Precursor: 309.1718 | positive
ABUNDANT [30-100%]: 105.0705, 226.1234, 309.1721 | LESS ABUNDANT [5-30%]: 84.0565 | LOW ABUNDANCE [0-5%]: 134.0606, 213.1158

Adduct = [M+H]+
Candidate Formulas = C18H20N4O (+2.6 ppm), C8H18F2N10O (+3.9 ppm), C12H25ClN4O3 (+9.8 ppm); 24 CHNOPSFCl formulas within 10 ppm
Formula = C18H20N4O
Precursor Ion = C18H21N4O+
Fragments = 226.1234 C15H16NO+, 105.0705 C8H9+, 84.0565 C3H6N3+
Rdbe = 11
Smiles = Cc1cccc(COc2cccc(NCc3ncnn3C)c2)c1
Name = N-[(1-methyl-1H-1,2,4-triazol-5-yl)methyl]-3-[(3-methylphenyl)methoxy]aniline
Instrument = Bruker timsTOF Pro 2
Collision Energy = 20 eV
Ccs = 167.3
